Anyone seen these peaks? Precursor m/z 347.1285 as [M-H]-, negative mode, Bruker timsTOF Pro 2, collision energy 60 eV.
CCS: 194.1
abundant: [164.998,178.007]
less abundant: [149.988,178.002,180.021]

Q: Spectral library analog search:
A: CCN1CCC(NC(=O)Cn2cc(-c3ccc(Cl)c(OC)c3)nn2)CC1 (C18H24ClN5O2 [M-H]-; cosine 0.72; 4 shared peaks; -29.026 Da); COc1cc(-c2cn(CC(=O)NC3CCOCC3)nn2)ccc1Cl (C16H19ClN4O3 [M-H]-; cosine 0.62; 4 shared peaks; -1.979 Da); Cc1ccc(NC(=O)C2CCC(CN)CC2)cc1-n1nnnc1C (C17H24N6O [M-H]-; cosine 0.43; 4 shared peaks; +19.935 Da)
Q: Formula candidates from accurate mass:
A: C10H21ClN10S (-0.6 ppm), C17H21ClN4O2 (+1.4 ppm), C14H24F4O3S (-7.0 ppm), C10H26ClFN6S2 (+7.1 ppm), C8H22F2N8OS2 (+9.1 ppm); 82 CHNOPSFCl formulas within 10 ppm
Q: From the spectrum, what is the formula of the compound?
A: C17H21ClN4O2
Q: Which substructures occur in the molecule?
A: amide, methoxy, benzene ring, aryl chloride
Q: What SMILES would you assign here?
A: C1CCCC(NC(=O)Cn2cc(-c3ccc(Cl)c(OC)c3)nn2)C1
Q: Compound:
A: 2-[4-(4-chloro-3-methoxyphenyl)-1H-1,2,3-triazol-1-yl]-N-cyclohexylacetamide
